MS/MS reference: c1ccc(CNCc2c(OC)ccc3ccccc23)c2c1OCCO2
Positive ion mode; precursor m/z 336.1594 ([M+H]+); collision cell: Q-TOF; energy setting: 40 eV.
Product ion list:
w [0-5%]: 129.070, 128.062. m [5-30%]: 143.086, 115.055. s [30-100%]: 171.081, 141.071.
